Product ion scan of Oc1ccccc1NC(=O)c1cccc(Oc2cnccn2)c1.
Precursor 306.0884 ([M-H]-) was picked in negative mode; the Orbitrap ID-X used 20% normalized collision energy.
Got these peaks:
pico 306.0883 intens. 100 <C17H12N3O3->, pico 108.0450 intens. 13 <C6H6NO->, pico 134.0243 intens. 13 <C7H4NO2->, pico 288.0779 intens. 3 <C17H10N3O2->
